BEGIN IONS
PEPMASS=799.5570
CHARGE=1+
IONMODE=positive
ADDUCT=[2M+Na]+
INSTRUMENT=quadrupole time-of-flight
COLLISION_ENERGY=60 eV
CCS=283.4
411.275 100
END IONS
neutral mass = 388.2838
formula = C22H36N4O2
rdbe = 7
